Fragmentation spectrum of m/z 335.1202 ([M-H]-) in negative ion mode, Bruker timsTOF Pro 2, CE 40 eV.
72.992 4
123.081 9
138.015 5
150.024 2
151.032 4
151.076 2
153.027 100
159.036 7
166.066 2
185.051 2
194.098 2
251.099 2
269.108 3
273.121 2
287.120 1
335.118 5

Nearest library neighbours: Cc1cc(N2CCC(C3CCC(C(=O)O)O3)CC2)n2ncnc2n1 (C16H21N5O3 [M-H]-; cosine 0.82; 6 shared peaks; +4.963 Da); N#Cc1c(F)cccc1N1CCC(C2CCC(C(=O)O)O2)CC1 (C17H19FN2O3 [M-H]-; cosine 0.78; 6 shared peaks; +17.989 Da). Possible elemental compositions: C17H18F2N2O3 (-3.2 ppm), C10H23F2N2O6P (+3.9 ppm), C12H16N8O4 (-5.9 ppm), C14H24O7S (+9.5 ppm); 62 CHNOPSFCl formulas within 10 ppm. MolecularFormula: C17H18F2N2O3. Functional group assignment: carboxylic acid, aniline nitrogen, nitrile, benzene ring, piperidine, aryl fluoride. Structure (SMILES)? N#Cc1cc(F)c(N2CCC(C3CCC(C(=O)O)O3)CC2)c(F)c1.
